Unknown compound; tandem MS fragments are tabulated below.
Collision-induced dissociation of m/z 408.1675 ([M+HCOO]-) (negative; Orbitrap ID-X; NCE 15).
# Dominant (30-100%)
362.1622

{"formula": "C20H21N5O2", "smiles": "CC(C)(C)c1cc(C(=O)Nc2cccc(C(=O)Nc3ccncc3)c2)n[nH]1"}
